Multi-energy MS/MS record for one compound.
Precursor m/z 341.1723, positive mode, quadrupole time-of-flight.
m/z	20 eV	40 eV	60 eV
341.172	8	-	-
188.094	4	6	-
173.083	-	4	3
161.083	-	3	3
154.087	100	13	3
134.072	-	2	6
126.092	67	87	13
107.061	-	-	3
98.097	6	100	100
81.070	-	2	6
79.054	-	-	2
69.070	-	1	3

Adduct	[M+H]+
Fragments	126.092 C7H12NO+; 98.097 C6H12N+
Formula	C17H20N6O2
Smiles	Cc1cc(C)n2ncc(-c3noc(CN4CCCCCC4=O)n3)c2n1
